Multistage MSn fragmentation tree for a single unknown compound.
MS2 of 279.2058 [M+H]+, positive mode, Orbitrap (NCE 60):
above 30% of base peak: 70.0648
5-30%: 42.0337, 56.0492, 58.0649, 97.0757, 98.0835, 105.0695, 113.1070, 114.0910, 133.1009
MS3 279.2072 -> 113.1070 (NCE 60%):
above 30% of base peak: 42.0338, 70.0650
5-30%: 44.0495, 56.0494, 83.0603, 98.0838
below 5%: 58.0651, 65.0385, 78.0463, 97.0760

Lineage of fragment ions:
C16H27N2O2+ -(C10H14O2)-> C6H13N2+
1. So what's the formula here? C16H26N2O2
2. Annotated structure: N1(C)CCN(CC(O)COc2cccc(C)c2C)CC1
